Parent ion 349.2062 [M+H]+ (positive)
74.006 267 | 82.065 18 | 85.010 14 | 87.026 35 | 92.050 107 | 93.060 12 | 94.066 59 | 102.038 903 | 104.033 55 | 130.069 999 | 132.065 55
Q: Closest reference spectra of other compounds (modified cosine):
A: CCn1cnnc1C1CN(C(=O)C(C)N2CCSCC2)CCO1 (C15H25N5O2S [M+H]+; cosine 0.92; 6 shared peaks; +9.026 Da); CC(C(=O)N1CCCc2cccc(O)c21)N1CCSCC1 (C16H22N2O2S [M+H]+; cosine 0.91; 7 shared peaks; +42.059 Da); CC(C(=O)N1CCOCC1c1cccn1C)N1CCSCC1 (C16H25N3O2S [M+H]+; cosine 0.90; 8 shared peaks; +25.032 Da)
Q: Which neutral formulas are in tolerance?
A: C18H34ClO2P (+1.2 ppm), C18H28N4OS (+1.6 ppm), C10H24F4N8O (-5.7 ppm), C15H32N4OS2 (-8.1 ppm); 31 CHNOPSFCl formulas within 10 ppm
Q: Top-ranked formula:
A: C18H28N4OS
Q: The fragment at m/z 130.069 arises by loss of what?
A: C12H17N3O
Q: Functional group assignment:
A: amide, tertiary amine, thioether, pyridine, piperidine
Q: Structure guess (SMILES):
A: CC(C(=O)NC1CCN(Cc2cccnc2)CC1)N1CCSCC1
Q: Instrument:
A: Bruker timsTOF Pro 2
Q: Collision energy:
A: 60 eV
Q: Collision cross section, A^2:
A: 187.7
